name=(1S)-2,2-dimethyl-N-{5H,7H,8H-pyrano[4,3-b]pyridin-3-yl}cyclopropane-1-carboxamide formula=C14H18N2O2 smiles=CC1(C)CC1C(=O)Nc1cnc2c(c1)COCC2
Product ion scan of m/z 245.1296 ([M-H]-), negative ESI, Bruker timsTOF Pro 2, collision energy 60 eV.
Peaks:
Abundant [30-100%] | 119.0617
Less abundant [5-30%] | 92.0502 / 117.0459
CCS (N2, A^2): 164.6
